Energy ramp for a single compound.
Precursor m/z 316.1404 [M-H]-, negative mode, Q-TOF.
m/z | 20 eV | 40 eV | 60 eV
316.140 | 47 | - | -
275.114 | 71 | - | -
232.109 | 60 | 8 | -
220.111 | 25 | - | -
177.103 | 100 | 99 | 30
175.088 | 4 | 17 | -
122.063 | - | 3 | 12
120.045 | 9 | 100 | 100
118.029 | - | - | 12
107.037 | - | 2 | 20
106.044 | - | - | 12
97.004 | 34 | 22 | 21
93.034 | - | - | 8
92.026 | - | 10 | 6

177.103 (C10H13N2O-) rules the low-energy spectrum, and 120.045 (C7H6NO-) rules the high-energy one.
Question: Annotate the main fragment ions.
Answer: 275.114 C13H15N4O3-, 232.109 C12H14N3O2-, 220.111 C11H14N3O2-, 177.103 C10H13N2O-, 175.088 C10H11N2O-, 122.063 C7H8NO-, 120.045 C7H6NO-, 118.029 C7H4NO-
Question: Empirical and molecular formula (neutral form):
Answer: C15H19N5O3
Question: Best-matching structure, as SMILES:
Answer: Cc1noc(CNC(=O)N2CCN(c3cccc(O)c3)CC2)n1
